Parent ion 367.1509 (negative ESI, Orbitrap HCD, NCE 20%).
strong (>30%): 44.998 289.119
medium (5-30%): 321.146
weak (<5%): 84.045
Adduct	[M+HCOO]-
Neutral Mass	322.1529
Formula	C16H22N2O5
Fragments	321.146 C16H21N2O5-, 289.119 C15H17N2O4-, 44.998 CHO2-
Rdbe	7
Smiles	COC(=O)CCCNC(=O)c1ccnc(OC2CCOCC2)c1
